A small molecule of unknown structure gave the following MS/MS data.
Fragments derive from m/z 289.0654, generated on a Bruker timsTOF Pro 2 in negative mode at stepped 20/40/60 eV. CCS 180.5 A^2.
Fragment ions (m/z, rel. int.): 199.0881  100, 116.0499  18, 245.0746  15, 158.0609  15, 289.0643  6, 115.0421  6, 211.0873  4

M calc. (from [M-H]-): 289.0654 + 1.0073 = 290.0727 Da
A 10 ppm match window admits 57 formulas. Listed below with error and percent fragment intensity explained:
C6H16ClFN6O2S -0.4 ppm, 100%
C14H14N2O3S +0.6 ppm, 100%
C11H15FN2O4S -3.4 ppm, 90%
C8H15N6O2PS +4.1 ppm, 100%
C7H17ClFN4O3P +5.5 ppm, 98%
Tie-break: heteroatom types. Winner C14H14N2O3S (+0.6 ppm, RDBE 9); runner-up C8H15N6O2PS needs more element kinds.
Explained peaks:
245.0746 C13H13N2OS-, loss of carbon dioxide (CO2)
211.0873 C13H11N2O-, loss of CH2O2S
199.0881 C12H11N2O-, loss of C2H2O2S
116.0499 C8H6N-, loss of C6H7NO3S
These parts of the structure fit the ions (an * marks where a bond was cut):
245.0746 *C1(NC(=O)c2cccc3[nH]ccc23)CCSC1
116.0499 *c1cccc2[nH]ccc12
Record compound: 3-(1H-indole-4-amido)thiolane-3-carboxylic acid [C14H14N2O3S] O=C(NC1(C(=O)O)CCSC1)c1cccc2[nH]ccc12
Closely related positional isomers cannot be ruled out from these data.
